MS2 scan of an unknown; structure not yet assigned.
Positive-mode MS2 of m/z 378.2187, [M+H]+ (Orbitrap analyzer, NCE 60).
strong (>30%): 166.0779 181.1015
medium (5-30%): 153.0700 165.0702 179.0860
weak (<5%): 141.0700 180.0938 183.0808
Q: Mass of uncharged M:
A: 377.2103
Q: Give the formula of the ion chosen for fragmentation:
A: C23H28N3O2+
Q: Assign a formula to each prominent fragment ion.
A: 181.1015 C14H13+, 179.0860 C14H11+, 166.0779 C13H10+, 165.0702 C13H9+, 153.0700 C12H9+
Q: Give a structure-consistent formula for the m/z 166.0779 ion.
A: C13H10+
Q: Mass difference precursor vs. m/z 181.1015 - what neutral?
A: C9H15N3O2
Q: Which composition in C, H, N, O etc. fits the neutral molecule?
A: C23H27N3O2
Q: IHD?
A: 12
Q: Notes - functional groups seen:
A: methoxy; primary amine; secondary amine; benzene ring; pyridine
Q: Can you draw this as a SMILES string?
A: COc1nc(OCc2cccc(-c3ccccc3)c2C)ccc1CNCCN
